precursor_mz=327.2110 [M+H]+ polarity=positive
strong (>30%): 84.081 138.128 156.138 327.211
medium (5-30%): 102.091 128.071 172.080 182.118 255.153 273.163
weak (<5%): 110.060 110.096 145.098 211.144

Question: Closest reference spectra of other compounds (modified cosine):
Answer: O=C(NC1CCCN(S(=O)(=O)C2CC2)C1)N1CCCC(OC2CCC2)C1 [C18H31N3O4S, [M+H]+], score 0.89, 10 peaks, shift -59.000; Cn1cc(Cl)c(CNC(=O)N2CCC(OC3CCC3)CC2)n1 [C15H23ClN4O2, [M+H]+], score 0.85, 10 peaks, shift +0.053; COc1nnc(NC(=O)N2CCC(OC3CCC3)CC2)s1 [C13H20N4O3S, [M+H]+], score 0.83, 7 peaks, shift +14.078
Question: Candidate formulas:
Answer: C10H30N8S2 (+0.7 ppm), C17H30N2O2S (+2.8 ppm), C10H27FN8OS (+7.6 ppm), C14H26N6O3 (-8.9 ppm), C22H30S (-9.5 ppm); 24 CHNOPSFCl formulas within 10 ppm
Question: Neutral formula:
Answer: C17H30N2O2S
Question: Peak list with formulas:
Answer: 156.138 C9H18NO+, 138.128 C9H16N+, 84.081 C5H10N+
Question: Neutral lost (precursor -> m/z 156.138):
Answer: C8H13NOS
Question: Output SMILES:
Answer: CCSC1CCC(NC(=O)N2CCC(OCC3CC3)CC2)C1
Question: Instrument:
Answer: Bruker timsTOF Pro 2
Question: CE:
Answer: 20 eV
Question: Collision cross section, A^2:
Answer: 185.5
